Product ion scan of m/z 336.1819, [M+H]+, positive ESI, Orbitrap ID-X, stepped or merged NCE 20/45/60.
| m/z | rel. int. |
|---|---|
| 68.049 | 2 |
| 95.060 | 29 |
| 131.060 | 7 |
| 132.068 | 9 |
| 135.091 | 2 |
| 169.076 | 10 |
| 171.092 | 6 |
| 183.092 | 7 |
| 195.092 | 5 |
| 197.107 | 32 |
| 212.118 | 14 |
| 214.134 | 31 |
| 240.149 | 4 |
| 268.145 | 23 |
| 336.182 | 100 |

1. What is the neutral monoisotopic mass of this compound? 335.1746
2. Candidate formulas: C19H21N5O (0.0 ppm), C11H23ClFN9 (-0.8 ppm), C11H25N7O3S (+2.0 ppm), C14H21F4N5 (+3.9 ppm); 14 CHNOPSFCl formulas within 5 ppm
3. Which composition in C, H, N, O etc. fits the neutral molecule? C19H21N5O
4. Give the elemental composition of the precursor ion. C19H22N5O+
5. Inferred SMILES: CC(C(=O)N1CCC(c2ccc3cccnc3n2)CC1)n1cccn1
6. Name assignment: 1-[4-(1,8-naphthyridin-2-yl)piperidin-1-yl]-2-(1H-pyrazol-1-yl)propan-1-one
